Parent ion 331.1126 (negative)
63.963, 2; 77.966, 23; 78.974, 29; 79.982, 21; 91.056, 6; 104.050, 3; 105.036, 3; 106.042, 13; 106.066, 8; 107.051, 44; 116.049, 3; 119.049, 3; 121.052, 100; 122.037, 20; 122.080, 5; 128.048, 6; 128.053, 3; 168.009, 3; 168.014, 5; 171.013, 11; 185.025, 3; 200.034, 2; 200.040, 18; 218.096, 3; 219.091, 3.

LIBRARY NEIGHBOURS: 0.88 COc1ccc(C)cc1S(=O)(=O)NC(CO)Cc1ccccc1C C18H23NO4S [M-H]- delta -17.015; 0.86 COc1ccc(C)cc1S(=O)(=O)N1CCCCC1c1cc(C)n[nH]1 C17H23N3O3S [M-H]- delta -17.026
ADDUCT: [M-H]-
FORMULA: C17H20N2O3S
FRAGMENTS: 200.040 C8H10NO3S-, 107.051 C7H7O-, 79.982 H2NO2S-, 78.974 HNO2S-, 77.966 NO2S-
RDBE: 9
SMILES: COc1ccc(C)cc1S(=O)(=O)NC1Cc2ccccc2C1N
NAME: N-[(1R,2R)-1-amino-2,3-dihydro-1H-inden-2-yl]-2-methoxy-5-methylbenzene-1-sulfonamide
INSTRUMENT: Bruker timsTOF Pro 2
COLLISION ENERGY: 60 eV
CCS: 177.5
